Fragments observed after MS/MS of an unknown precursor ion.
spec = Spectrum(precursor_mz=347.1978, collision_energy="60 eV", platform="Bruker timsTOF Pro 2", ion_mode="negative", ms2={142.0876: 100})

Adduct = [M-H]-
Neutral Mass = 348.2049
Fragments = 142.0876 C7H12NO2-
Formula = C19H28N2O4
Smiles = c1cc(OC(C)C)ccc1CCNC(=O)N1CC(C)CC(C(=O)O)C1
